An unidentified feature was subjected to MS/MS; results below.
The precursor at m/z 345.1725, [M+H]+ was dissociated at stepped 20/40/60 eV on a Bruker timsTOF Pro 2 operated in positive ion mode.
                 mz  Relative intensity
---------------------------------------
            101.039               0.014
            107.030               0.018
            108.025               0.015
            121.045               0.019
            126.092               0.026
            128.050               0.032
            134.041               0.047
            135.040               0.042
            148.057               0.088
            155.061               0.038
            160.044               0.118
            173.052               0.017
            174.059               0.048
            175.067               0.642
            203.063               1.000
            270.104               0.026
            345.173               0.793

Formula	C18H21FN4O2
Groups	amide, tertiary amine, benzene ring, morpholine, pyrrolidine, aryl fluoride
Smiles	Cc1nc2cc(F)cc(C(=O)N3CC4OCCN(C)C4C3)c2nc1C
